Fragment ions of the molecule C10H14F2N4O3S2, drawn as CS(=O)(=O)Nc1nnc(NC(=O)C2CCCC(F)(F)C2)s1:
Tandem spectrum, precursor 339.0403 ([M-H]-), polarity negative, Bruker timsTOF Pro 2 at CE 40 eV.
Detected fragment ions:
BIG PEAKS:
115.0079 [C2H3N4S-]	187.0687	261.0626 [C9H11F2N4OS-]
MID-SIZE PEAKS:
114.0000	118.9917	167.0625	192.9857 [C3H5N4O2S2-]	241.0558 [C9H10FN4OS-]
